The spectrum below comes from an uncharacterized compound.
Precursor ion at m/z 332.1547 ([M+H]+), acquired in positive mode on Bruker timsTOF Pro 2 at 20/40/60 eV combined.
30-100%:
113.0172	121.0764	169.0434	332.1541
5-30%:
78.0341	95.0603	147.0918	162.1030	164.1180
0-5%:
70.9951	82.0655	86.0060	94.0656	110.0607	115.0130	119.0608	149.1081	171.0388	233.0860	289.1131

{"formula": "C16H21N5OS", "groups": "amide; tertiary amine; pyridine; piperazine; thiazole", "smiles": "CCC(=O)Nc1nc(CN2CCN(c3ccccn3)CC2)cs1", "name": "N-(4-{[4-(pyridin-2-yl)piperazin-1-yl]methyl}-1,3-thiazol-2-yl)propanamide"}
